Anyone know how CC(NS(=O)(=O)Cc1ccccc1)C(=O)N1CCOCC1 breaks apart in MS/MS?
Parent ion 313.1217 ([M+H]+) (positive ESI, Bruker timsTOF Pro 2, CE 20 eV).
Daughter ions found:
91.0542 | 64
134.0969 | 100
249.1599 | 23
CCS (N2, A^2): 164.6
